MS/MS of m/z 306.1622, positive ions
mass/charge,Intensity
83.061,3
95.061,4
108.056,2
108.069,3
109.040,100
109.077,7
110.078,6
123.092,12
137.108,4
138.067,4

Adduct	[M+H]+
Formula	C16H20FN3O2
Groups	amide, benzene ring, pyrazole, aryl fluoride
Smiles	CCn1nc(C)cc1C(=O)NCC(C)Oc1cccc(F)c1
Instrument	Bruker timsTOF Pro 2
Collision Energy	60 eV
